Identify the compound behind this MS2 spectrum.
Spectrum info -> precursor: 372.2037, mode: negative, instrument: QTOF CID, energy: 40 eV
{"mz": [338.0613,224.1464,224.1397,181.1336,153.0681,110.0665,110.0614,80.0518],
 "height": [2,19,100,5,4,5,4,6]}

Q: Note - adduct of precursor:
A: [M-H]-
Q: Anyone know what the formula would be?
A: C19H27N5O3
Q: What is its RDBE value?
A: 9
Q: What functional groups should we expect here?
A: amide; urea; benzene ring; piperidine; pyrrolidine
Q: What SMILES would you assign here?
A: NC(=O)Nc1ccc(CNC(=O)C2CCN(C(=O)N3CCCC3)CC2)cc1
